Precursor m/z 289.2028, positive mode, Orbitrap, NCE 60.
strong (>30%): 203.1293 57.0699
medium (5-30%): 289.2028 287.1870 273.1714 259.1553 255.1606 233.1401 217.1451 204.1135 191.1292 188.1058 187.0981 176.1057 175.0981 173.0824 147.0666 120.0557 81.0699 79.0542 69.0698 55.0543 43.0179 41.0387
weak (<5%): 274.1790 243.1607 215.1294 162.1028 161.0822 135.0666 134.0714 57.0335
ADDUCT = [M+H]+
FORMULA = C16H24N4O
GROUPS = alcohol, aniline nitrogen, piperidine, pyrazole
NAME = (1-{2-tert-butylpyrazolo[1,5-a]pyrazin-4-yl}piperidin-4-yl)methanol
SMILES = CC(C)(C)c1cc2c(N3CCC(CO)CC3)nccn2n1
